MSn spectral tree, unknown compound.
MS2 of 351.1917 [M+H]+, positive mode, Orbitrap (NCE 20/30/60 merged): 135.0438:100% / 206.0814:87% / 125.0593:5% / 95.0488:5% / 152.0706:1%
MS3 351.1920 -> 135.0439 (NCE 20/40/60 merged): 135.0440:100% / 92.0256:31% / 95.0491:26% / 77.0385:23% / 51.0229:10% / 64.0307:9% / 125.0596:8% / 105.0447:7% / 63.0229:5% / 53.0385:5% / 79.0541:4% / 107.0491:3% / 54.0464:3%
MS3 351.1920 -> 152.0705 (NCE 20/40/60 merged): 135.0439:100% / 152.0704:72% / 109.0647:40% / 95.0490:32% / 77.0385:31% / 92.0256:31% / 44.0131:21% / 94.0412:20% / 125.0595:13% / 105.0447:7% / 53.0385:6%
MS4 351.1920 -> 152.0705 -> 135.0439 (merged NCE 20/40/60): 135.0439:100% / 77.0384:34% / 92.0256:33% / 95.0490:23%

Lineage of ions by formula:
C18H27N2O5+ -(C10H20N2O3)-> C8H7O2+
C18H27N2O5+ -(C10H17NO3)-> C8H10NO2+ -(H3N)-> C8H7O2+
Q: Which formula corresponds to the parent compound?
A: C18H26N2O5
Q: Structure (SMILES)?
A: COC(=O)C(CC(C)C)NC(=O)CCNC(=O)c1ccc(OC)cc1
